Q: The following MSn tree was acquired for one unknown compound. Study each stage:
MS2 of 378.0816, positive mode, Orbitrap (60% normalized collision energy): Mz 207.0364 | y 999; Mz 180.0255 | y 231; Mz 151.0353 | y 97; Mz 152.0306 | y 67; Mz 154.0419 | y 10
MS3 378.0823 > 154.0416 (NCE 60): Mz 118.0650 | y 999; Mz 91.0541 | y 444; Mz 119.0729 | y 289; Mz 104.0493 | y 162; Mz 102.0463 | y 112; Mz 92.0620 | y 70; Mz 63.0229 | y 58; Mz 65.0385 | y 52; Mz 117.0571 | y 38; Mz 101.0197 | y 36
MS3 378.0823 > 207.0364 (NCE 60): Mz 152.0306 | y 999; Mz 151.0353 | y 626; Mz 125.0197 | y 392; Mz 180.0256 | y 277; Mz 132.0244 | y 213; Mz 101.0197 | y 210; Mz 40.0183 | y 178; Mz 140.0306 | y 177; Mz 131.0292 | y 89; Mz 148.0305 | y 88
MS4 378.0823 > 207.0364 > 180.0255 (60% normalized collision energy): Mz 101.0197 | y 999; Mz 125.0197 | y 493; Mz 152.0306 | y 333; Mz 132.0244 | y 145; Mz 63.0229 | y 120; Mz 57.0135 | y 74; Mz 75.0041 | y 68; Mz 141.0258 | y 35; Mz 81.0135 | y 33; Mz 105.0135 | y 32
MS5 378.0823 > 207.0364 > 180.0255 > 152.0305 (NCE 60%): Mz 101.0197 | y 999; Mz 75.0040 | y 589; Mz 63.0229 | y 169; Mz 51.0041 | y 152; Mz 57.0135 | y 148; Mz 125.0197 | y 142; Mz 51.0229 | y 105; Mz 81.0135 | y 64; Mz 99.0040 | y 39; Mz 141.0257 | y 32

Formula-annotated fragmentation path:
C18H15ClF2N3O2+ -(C10H6F2N2O2)-> C8H9ClN+
C18H15ClF2N3O2+ -(C8H10ClNO)-> C10H5F2N2O+ -(CHN)-> C9H4F2NO+ -(CO)-> C8H4F2N+
Which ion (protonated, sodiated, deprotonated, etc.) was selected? [M+H]+
Predicted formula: C18H14ClF2N3O2
Which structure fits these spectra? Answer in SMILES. O=C(NCC(O)c1cccc(Cl)c1)c1cn[nH]c1-c1c(F)cccc1F
